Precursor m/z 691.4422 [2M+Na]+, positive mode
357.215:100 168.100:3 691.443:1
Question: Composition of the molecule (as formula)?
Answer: C19H30N2O3
Question: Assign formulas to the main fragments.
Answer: 357.215 C19H30N2NaO3+, 168.100 C7H15NNaO2+
Question: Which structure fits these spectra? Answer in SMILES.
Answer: CC(O)CC1COCCN1C(=O)NCC(C)(C)Cc1ccccc1
Question: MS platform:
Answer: Bruker timsTOF Pro 2
Question: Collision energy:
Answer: 20/40/60 eV combined
Question: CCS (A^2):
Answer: 263.9
